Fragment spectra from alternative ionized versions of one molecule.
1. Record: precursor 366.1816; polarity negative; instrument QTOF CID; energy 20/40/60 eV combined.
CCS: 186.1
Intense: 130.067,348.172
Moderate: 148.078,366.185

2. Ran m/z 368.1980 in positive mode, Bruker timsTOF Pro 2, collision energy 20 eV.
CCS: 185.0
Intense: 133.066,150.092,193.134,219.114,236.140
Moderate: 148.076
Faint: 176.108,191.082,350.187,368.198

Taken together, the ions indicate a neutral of 367.1889 from 366.1816 as [M-H]-, 367.1907 from 368.1980 as [M+H]+.
Q: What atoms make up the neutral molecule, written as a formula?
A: C21H25N3O3
Q: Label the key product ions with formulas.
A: from the [M+H]+ precursor, 236.140 C12H18N3O2+; 219.114 C12H15N2O2+; 193.134 C11H17N2O+; 150.092 C9H12NO+; 133.066 C9H9O+
Q: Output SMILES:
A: CN(C)C(=O)c1cccc(CCNC(=O)NC2c3ccccc3CC2O)c1
